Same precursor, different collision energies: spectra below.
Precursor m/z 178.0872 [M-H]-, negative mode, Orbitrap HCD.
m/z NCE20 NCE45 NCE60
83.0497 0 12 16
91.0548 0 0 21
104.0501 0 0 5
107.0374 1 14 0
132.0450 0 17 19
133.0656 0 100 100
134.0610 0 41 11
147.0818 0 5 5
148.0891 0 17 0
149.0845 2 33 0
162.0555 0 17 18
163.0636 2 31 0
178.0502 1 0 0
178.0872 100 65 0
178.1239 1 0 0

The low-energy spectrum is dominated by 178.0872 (C10H12NO2-), the high-energy spectrum by 133.0656 (C9H9O-).
FRAGMENTS: 163.0636 C9H9NO2-, 162.0555 C9H8NO2-, 149.0845 C9H11NO-, 148.0891 C10H12O-, 134.0610 C8H8NO-, 133.0656 C9H9O-, 132.0450 C8H6NO-, 107.0374 C6H5NO-
FORMULA: C10H13NO2
CLASS: Lipids and lipid-like molecules > Prenol lipids > Monoterpenoids
SMILES: Cc1cc(O)c(C(C)C)cc1N=O
